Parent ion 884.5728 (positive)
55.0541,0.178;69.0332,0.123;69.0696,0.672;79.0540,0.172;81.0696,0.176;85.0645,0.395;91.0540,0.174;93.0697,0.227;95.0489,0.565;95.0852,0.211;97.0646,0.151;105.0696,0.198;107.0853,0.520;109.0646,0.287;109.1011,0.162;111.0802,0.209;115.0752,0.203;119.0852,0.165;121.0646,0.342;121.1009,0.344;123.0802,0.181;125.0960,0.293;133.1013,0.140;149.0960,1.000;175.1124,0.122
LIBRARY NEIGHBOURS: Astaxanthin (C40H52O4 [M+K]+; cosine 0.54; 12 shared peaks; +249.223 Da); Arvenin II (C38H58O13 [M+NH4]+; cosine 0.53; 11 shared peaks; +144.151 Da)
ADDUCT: [M+NH4]+
FORMULA: C47H78O14
FRAGMENTS: 149.0960 C10H13O+; 125.0960 C8H13O+; 121.0646 C8H9O+; 109.0646 C7H9O+; 95.0489 C6H7O+; 93.0697 C7H9+; 85.0645 C5H9O+; 69.0696 C5H9+
CLASS: Fatty acids and conjugates
SMILES: COC1CCC(OC2CC(C3(C)CCC4(CC(O)C(C)C(C(C)C=C(C)C(=O)C(C)CC(C)C(=O)O)O4)O3)OC3(OC(C4OC(O)(CO)C(C)CC4C)CC3C)C2C)OC1C
NAME: Dianemycin
REPORTED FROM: Streptomyces bingchenggensis, Streptomyces nanchangensis, Streptomyces milbemycinicus
INSTRUMENT: Orbitrap ID-X
COLLISION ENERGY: NCE 60%
